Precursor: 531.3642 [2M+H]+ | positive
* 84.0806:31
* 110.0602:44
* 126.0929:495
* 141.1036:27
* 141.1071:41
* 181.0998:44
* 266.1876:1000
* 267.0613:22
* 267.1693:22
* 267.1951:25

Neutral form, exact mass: 265.1790. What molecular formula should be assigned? C14H23N3O2. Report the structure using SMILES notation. CCc1noc(CC)c1CNC(=O)NC1CC(C)C1. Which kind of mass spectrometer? Bruker timsTOF Pro 2. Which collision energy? stepped 20/40/60 eV. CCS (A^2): 235.5.
